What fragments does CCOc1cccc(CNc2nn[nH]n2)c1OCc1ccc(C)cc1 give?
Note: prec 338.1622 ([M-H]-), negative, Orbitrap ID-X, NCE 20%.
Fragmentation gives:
42.0093 (5), 83.0231 (2), 84.0310 (64), 96.0310 (5), 121.0289 (11), 150.0678 (20), 164.0709 (3), 191.0818 (16), 216.0882 (3), 232.0829 (2), 234.0987 (52), 295.1441 (2), 338.1615 (100)
